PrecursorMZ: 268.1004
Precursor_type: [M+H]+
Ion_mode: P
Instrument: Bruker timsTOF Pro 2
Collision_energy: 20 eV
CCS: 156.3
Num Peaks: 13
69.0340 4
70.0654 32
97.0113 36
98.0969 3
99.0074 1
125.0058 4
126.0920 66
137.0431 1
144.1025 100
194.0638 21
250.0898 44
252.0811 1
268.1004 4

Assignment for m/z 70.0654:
C4H8N+
List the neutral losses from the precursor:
H2O (water) to 250.0898
Which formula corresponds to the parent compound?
C13H17NO3S
double_bond_equivalents:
6
Anyone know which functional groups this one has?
carboxylic acid, amide, thiophene
Structure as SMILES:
CC(CN(C(=O)Cc1ccsc1)C1CC1)C(=O)O
